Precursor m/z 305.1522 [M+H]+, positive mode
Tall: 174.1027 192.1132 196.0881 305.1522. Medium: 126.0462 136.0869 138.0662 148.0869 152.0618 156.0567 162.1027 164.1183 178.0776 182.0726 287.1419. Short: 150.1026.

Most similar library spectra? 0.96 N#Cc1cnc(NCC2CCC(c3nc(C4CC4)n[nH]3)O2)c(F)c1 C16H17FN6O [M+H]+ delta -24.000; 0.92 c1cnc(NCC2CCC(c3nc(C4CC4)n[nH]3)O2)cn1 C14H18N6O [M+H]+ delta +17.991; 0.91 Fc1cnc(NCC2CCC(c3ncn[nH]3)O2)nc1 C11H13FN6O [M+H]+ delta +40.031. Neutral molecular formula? C14H17FN6O. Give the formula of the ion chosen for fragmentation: C14H18FN6O+. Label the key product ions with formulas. 287.1419 C14H16FN6+, 196.0881 C9H11FN3O+, 192.1132 C10H14N3O+, 174.1027 C10H12N3+, 138.0662 C6H8N3O+. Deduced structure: c1(NCC2CCC(c3nc(C4CC4)n[nH]3)O2)ncc(F)cn1. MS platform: Orbitrap ID-X. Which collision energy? 30% (normalized).
